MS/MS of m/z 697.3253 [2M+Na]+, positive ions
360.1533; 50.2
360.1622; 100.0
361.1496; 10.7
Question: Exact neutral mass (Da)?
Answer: 337.1678
Question: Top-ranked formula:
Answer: C21H23NO3
Question: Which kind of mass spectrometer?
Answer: Bruker timsTOF Pro 2
Question: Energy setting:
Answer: 20/40/60 eV combined
Question: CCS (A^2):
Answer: 252.6
